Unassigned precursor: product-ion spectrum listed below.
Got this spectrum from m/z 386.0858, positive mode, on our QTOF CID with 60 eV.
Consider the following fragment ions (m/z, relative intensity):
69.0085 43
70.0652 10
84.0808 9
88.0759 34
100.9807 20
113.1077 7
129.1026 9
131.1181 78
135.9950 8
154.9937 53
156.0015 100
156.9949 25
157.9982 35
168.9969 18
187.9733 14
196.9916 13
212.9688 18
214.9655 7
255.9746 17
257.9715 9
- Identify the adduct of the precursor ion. [M+H]+
- From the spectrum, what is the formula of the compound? C15H17ClFN5O2S
- Name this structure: N-[5-(2-chloro-6-fluorophenyl)-1,3,4-thiadiazol-2-yl]-4-(2-hydroxyethyl)piperazine-1-carboxamide
- Assigned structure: c1(F)cccc(Cl)c1-c1nnc(NC(=O)N2CCN(CCO)CC2)s1
